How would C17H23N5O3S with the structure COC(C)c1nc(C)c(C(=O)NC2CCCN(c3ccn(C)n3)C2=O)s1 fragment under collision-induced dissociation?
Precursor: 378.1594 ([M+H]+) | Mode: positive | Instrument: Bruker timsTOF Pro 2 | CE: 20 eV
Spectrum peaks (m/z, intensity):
(378.1603, 0.438)
(348.1318, 0.082)
(346.1338, 1.000)
(328.1230, 0.113)
(221.1037, 0.086)
(184.0432, 0.302)
(152.0169, 0.158)
(150.1031, 0.164)
Ion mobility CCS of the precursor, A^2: 195.7
